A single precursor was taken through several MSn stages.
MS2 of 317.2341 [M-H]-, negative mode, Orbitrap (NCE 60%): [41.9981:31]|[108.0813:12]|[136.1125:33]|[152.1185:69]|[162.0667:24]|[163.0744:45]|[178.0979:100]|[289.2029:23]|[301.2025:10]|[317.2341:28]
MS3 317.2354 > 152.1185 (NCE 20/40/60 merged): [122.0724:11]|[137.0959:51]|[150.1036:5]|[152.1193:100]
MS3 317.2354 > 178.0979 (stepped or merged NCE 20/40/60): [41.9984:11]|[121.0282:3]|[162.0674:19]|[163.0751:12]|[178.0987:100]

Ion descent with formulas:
C18H29N4O- -(C10H15NO)-> C8H14N3-
C18H29N4O- -(C9H17N)-> C9H12N3O-
Formula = C18H30N4O
Smiles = CC1CCN(C(=O)Nc2cc(C(C)(C)C)nn2C)CC12CCC2
